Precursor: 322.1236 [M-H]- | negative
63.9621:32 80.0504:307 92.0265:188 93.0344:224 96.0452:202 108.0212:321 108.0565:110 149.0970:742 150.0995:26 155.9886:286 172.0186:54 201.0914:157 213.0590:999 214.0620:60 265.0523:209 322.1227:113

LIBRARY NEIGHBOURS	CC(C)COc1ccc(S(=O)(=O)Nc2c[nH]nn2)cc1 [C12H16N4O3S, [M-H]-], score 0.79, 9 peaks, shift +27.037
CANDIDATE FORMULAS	C15H21N3O3S (+1.6 ppm), C11H21N3O8 (-6.2 ppm), C16H22NO4P (+6.9 ppm); 42 CHNOPSFCl formulas within 10 ppm
FORMULA	C15H21N3O3S
PRECURSOR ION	C15H20N3O3S-
FRAGMENTS	213.0590 C10H13O3S-, 149.0970 C10H13O-, 80.0504 C5H6N-
RDBE	7
GROUPS	sulfonamide; benzene ring; pyrazole
SMILES	Cc1n[nH]c(NS(=O)(=O)c2ccc(OCC(C)C)cc2)c1C
NAME	N-(3,4-dimethyl-1H-pyrazol-5-yl)-4-(2-methylpropoxy)benzene-1-sulfonamide
INSTRUMENT	Bruker timsTOF Pro 2
COLLISION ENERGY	40 eV
